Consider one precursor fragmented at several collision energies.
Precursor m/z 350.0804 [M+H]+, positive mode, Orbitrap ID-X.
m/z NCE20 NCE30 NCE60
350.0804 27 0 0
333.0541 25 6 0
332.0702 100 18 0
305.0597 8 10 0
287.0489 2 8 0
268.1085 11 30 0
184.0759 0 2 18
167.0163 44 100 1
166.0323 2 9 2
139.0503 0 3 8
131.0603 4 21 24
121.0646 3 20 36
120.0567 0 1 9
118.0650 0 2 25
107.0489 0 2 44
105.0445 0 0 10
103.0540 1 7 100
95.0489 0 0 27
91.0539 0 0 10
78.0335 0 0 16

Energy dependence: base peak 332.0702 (C15H14N3O4S+) at low CE -> 103.0540 (C8H7+) at high CE.
Q: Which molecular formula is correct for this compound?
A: C15H15N3O5S
Q: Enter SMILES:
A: NS(=O)(=O)c1ccc(CCNC(=O)c2ccnc(C(=O)O)c2)cc1
